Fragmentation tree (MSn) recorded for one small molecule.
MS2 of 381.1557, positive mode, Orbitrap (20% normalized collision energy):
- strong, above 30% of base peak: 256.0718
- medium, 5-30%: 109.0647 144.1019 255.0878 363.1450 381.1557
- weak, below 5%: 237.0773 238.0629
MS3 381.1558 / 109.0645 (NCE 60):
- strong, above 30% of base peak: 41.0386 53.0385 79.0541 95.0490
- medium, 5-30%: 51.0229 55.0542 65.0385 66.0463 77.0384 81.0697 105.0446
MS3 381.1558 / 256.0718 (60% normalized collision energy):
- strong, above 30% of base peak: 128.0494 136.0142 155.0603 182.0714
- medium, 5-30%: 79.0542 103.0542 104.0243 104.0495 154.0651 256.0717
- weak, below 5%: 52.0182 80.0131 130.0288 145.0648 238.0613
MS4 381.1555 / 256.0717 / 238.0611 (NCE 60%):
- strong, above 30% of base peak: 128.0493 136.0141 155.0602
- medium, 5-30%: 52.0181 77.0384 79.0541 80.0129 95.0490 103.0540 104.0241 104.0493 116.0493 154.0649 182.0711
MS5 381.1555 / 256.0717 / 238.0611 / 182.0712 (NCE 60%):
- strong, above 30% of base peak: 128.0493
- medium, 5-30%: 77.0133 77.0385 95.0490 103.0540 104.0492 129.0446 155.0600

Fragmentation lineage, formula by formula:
C20H21N4O4+, minus C13H12N4O3 gives C7H9O+
ADDUCT	[M+H]+
FORMULA	C20H20N4O4
SMILES	O=C(NC1CCCCC1C(=O)O)c1c[nH]n2c(=O)cc(-c3ccccc3)nc12
